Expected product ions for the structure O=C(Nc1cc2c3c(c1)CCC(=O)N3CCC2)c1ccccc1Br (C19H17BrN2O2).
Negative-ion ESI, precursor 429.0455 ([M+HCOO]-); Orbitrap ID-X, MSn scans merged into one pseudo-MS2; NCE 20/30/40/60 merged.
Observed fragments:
383.0382 46
299.0854 8
227.0813 10
102.0338 3
78.9183 100
44.9976 10
41.9982 2
